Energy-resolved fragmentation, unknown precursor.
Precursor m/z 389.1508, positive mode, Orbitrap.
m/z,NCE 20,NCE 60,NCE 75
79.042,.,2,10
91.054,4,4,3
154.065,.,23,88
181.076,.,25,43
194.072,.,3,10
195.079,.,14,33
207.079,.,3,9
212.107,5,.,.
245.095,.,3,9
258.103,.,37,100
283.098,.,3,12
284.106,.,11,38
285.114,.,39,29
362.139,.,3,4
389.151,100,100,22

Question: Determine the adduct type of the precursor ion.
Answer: [M+H]+
Question: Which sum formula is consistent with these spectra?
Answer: C24H16N6
Question: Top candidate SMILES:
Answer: c1cc(-c2nc3ccc(-c4ccc5nc(-c6ccncc6)[nH]c5c4)cc3[nH]2)ccn1
Question: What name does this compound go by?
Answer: Ridinilazole
